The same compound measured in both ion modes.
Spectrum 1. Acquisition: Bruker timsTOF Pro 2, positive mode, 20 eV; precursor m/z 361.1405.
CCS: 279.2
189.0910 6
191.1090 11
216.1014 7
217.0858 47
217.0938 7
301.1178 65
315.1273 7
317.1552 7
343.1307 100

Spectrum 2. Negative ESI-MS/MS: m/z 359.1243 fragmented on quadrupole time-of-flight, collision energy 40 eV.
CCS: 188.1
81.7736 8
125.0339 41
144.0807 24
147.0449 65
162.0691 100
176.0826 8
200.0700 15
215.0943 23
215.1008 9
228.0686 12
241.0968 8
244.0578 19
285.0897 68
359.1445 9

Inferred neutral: 360.1332 from 361.1405 as [M+H]+, 360.1316 from 359.1243 as [M-H]-
What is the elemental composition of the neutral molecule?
C18H20N2O6
Major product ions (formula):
from the [M-H]- precursor, 285.0897 C15H13N2O4-, 162.0691 C10H10O2-, 147.0449 C9H7O2-, 144.0807 C10H10N-, 125.0339 C5H5N2O2-
Write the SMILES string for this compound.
COc1cc2c(cc1OC)C(CC(=O)O)N(C(=O)c1cc(C)no1)CC2
